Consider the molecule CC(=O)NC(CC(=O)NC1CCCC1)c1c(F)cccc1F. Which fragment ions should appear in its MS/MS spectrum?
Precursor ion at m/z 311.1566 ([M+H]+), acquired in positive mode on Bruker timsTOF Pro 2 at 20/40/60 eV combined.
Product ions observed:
strong (>30%): 142.0467 184.0574
medium (5-30%): 86.0967 119.0295 139.0357 167.0307 226.0679 311.1573
CCS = 173.0
